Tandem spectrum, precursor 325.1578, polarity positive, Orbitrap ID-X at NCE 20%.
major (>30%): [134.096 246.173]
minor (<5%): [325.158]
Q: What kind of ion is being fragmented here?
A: [M+H]+
Q: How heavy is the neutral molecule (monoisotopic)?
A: 324.1508
Q: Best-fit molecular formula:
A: C16H24N2O3S
Q: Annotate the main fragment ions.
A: 246.173 C15H22N2O+, 134.096 C9H12N+
Q: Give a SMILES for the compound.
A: c1cc(C)c(C)c(N(CC(=O)NC2CCCC2)S(C)(=O)=O)c1
